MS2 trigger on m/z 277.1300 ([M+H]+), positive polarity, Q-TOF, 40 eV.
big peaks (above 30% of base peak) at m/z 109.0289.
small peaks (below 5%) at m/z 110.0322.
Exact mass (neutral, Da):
276.1222
Determine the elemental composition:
C13H16N4O3
Give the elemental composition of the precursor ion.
C13H17N4O3+
Annotate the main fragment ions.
109.0289 C6H5O2+
Count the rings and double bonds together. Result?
8
2D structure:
Cc1occc1C(=O)N1CCOC(Cn2ccnn2)C1
